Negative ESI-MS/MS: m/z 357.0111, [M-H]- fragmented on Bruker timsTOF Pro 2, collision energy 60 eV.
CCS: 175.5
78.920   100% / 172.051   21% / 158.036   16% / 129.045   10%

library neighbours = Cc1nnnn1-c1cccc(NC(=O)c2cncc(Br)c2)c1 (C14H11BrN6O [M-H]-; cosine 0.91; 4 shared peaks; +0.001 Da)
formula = C14H11BrN6O
groups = amide; benzene ring; pyridine; aryl bromide
smiles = c1c(NC(=O)c2cncc(Br)c2)ccc(C)c1-n1cnnn1
